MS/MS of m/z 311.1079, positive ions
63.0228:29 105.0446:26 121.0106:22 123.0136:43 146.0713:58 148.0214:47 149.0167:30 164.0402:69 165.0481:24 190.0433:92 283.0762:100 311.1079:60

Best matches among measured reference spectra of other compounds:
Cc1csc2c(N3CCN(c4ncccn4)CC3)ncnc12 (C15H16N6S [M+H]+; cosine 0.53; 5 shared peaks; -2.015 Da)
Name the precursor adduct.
[M+H]+
Give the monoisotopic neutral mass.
310.1001
Formula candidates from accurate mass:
C9H13F3N6O3 (+1.6 ppm), C15H14N6S (+1.8 ppm), C22H14O2 (+4.0 ppm); 28 CHNOPSFCl formulas within 5 ppm
What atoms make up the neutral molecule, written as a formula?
C15H14N6S
Note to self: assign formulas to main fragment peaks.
283.0762 C13H11N6S+, 165.0481 C8H9N2S+, 164.0402 C8H8N2S+, 149.0167 C7H5N2S+, 148.0214 C8H6NS+
Propose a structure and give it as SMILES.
CCn1cnc2c(Nc3ccc4sc(C)nc4c3)ncnc21
Which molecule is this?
9-ethyl-N-(2-methyl-1,3-benzothiazol-5-yl)-9H-purin-6-amine
Which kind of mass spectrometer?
Orbitrap ID-X, MSn scans merged into one pseudo-MS2
Energy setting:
merged NCE 20/40/60
